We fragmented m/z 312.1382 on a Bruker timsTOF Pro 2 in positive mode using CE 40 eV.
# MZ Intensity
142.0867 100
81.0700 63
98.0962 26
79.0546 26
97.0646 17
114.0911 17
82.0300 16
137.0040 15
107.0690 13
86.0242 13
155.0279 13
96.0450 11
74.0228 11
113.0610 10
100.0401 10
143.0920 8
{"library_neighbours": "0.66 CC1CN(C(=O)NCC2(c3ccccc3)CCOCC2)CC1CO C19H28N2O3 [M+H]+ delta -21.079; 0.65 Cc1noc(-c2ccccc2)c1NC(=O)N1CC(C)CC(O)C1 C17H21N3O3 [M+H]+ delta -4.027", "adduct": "[M+H]+", "formula": "C14H21N3O3S", "groups": "amide, alcohol, urea, pyrrolidine, thiophene", "smiles": "CCC1CN(C(=O)CC(NC(N)=O)c2cccs2)CC1O"}
